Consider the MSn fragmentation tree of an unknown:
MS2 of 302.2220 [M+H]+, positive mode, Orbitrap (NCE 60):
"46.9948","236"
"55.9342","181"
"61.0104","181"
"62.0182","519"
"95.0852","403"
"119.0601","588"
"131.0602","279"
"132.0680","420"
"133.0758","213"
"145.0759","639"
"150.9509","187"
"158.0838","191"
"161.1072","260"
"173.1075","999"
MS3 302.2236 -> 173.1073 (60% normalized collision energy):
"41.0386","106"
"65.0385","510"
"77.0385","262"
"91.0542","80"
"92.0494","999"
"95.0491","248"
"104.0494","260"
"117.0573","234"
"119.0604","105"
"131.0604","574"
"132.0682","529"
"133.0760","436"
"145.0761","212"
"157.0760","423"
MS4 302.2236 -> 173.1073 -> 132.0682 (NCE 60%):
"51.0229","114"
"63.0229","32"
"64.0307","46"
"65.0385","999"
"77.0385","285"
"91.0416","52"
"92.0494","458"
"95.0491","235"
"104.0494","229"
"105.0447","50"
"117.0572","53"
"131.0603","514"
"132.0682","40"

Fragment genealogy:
C18H28N3O+ -(C7H15NO)-> C11H13N2+ -(C3H5)-> C8H8N2+
Formula	C18H27N3O
Smiles	CCCn1c(CNCC2(O)CCCCC2)nc2ccccc21
